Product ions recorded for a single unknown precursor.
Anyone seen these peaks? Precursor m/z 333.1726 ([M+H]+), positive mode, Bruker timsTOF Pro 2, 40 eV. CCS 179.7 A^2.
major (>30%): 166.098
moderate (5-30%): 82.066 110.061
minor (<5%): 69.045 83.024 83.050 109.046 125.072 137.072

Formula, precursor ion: C17H22FN4O2+. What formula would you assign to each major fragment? 82.066 C5H8N+, 69.045 C3H5N2+. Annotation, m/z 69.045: C3H5N2+. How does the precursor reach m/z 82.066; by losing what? C12H14FN3O2. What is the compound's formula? C17H21FN4O2. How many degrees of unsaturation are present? 9. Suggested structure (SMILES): Cc1noc(C2CCN(CC(=O)N(C)Cc3ccccc3F)C2)n1.
